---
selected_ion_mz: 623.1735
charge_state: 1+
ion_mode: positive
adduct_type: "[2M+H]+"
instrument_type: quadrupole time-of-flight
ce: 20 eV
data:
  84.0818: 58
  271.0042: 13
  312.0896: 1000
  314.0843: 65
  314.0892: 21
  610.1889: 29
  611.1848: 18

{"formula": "C14H17NO5S", "fragments": "312.0896 C14H18NO5S+; 84.0818 C5H10N+", "groups": "carboxylic acid, amide, sulfone, benzene ring", "smiles": "CC(C(=O)O)N(C(=O)c1ccc(S(C)(=O)=O)cc1)C1CC1", "name": "2-[N-cyclopropyl-1-(4-methanesulfonylphenyl)formamido]propanoic acid"}
